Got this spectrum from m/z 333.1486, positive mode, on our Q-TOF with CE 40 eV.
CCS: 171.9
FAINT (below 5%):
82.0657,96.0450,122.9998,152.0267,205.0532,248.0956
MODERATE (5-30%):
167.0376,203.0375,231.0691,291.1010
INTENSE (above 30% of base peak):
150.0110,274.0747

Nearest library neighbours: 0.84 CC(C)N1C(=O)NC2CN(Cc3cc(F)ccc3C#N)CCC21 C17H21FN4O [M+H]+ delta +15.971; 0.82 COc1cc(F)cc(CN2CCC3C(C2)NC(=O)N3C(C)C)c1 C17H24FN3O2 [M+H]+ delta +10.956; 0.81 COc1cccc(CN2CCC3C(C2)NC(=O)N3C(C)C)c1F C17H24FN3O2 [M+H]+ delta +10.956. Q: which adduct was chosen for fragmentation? [M+H]+. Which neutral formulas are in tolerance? C13H22FN4O3P (-0.1 ppm), C17H21ClN4O (+2.8 ppm), C16H21N4O2P (+3.3 ppm), C11H22F2N2O7 (+5.5 ppm), C14H24F4O2S (-6.0 ppm); 58 CHNOPSFCl formulas within 10 ppm. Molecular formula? C17H21ClN4O. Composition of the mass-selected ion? C17H22ClN4O+. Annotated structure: CC(C)N1C(=O)NC2CN(Cc3ccc(Cl)cc3C#N)CCC21.
